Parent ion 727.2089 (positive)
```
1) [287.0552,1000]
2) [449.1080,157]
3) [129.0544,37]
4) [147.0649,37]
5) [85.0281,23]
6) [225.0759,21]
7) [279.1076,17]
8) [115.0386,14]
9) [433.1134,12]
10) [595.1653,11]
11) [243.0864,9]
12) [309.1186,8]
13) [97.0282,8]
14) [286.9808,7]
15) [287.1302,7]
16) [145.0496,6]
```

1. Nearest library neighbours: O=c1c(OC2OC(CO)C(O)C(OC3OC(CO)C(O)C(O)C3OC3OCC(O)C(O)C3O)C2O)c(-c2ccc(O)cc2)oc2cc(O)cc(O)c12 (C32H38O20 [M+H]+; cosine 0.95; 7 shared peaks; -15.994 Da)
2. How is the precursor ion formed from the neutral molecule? [M+H]+
3. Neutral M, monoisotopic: 726.2007
4. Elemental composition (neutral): C32H38O19
5. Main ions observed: 449.1080 C21H21O11+, 287.0552 C15H11O6+, 147.0649 C6H11O4+, 129.0544 C6H9O3+
6. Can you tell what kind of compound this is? Phenylpropanoids and polyketides / Flavonoids
7. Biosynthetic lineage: Shikimates and Phenylpropanoids > Flavonoids
8. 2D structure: CC1OC(OCC2OC(Oc3c(-c4ccc(O)cc4)oc4cc(O)cc(O)c4c3=O)C(OC3OCC(O)C(O)C3O)C(O)C2O)C(O)C(O)C1O
9. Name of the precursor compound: Camelliaside B
10. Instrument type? Orbitrap ID-X
11. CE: 15% (normalized)
